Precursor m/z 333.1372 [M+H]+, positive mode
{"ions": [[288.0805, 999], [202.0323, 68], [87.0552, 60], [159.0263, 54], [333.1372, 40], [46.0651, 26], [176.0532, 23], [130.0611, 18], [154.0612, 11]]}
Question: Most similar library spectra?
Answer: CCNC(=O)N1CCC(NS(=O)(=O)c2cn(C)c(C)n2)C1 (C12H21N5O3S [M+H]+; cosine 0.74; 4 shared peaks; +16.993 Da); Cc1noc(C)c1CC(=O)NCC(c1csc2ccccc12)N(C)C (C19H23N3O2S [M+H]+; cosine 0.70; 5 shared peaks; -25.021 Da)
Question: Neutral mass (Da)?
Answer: 332.1307
Question: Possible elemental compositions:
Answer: C11H20F4N4OS (+1.6 ppm), C16H20N4O2S (-2.3 ppm), C8H22ClFN8OS (-3.2 ppm), C10H25ClN4O4S (+4.3 ppm); 32 CHNOPSFCl formulas within 5 ppm
Question: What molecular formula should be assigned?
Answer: C16H20N4O2S
Question: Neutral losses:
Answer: C2H7N (dimethylamine or ethylamine) to 288.0805
Question: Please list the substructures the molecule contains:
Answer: imide; tertiary amine; urea; benzene ring; thiophene
Question: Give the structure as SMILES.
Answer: CN(C)C(CNC(=O)N1CCNC1=O)c1csc2ccccc12
Question: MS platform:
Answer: Orbitrap ID-X
Question: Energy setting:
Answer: NCE 20
